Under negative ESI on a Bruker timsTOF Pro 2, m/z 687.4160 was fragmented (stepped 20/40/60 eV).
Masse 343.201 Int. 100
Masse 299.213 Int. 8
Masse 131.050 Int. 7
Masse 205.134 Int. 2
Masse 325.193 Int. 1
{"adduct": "[2M-H]-", "formula": "C20H28N2O3", "fragments": "343.201 C20H27N2O3-; 299.213 C19H27N2O-; 131.050 C9H7O-", "groups": "carboxylic acid, amide, tertiary amine, benzene ring, piperazine", "smiles": "CN1CCN(C(=O)CCc2ccccc2C(=O)O)C2(CCCCC2)C1", "name": "2-(3-{4-methyl-1,4-diazaspiro[5.5]undecan-1-yl}-3-oxopropyl)benzoic acid"}
